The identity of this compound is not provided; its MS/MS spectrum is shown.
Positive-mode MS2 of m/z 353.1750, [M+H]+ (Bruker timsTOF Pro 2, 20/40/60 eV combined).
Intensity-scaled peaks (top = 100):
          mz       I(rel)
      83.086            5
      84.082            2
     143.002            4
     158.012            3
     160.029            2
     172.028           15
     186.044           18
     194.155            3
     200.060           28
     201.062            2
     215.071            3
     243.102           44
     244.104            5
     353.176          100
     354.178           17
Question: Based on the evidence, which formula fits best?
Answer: C17H25ClN4O2
Question: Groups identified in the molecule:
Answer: amide, methoxy, aniline nitrogen, pyrimidine, aryl chloride
Question: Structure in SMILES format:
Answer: COc1ncc(Cl)c(N2CCCN(C(=O)CC3CCCC3)CC2)n1
